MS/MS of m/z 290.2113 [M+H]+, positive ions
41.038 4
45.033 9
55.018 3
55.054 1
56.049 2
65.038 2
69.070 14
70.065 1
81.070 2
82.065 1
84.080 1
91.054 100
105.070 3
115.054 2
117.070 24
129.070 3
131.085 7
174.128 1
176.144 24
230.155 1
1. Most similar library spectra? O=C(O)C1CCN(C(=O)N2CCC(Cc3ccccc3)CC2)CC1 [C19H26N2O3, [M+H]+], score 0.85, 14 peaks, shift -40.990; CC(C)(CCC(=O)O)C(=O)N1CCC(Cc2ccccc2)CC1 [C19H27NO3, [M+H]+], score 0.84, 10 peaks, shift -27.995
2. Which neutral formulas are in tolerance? C18H27NO2 (-0.5 ppm), C13H28ClN5 (+2.4 ppm), C15H28FNO3 (-4.5 ppm), C11H24FN7O (+4.8 ppm); 5 CHNOPSFCl formulas within 5 ppm
3. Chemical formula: C18H27NO2
4. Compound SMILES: CC(C)C(O)CC(=O)N1CCC(Cc2ccccc2)CC1
5. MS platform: Orbitrap ID-X
6. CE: 60% (normalized)
